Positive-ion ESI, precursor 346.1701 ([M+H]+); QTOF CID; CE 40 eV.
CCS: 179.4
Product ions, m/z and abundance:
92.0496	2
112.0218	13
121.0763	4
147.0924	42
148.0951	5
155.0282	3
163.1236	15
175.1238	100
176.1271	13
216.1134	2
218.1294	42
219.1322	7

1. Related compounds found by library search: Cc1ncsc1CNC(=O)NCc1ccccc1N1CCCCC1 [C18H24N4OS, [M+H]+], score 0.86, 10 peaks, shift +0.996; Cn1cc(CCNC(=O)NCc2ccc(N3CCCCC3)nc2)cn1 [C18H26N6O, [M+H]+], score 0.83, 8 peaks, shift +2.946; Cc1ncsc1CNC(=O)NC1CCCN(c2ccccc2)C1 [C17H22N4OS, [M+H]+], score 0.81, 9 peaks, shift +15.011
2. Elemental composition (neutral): C17H23N5OS
3. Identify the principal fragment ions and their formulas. 218.1294 C12H16N3O+; 175.1238 C11H15N2+; 163.1236 C10H15N2+; 147.0924 C9H11N2+; 112.0218 C5H6NS+
4. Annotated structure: CC(NC(=O)NCc1cccnc1N1CCCCC1)c1nccs1
